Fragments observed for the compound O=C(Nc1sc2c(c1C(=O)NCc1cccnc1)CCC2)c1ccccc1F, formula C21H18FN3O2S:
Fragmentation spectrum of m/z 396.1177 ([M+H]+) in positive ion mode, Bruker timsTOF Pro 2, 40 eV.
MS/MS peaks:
123.0246 100
288.0495 54
109.0764 23
290.0476 4
92.0501 3
95.0295 3
80.0500 2
